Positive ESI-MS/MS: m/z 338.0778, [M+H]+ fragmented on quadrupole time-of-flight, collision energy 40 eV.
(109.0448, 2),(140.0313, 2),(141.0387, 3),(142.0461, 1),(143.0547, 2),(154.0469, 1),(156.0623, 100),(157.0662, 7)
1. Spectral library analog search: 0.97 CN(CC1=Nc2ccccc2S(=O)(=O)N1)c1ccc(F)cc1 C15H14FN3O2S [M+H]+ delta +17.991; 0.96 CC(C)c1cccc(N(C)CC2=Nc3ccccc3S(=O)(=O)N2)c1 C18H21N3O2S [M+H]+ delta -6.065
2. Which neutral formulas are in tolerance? C7H15ClF3N7OS (+1.7 ppm), C15H13F2N3O2S (+2.6 ppm), C12H11F4N3O4 (+5.8 ppm), C7H21Cl2N7S2 (+8.4 ppm); 97 CHNOPSFCl formulas within 10 ppm
3. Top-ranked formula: C15H13F2N3O2S
4. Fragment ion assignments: 156.0623 C8H8F2N+
5. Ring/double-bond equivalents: 10
6. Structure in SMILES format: CN(CC1=Nc2ccccc2S(=O)(=O)N1)c1ccc(F)c(F)c1
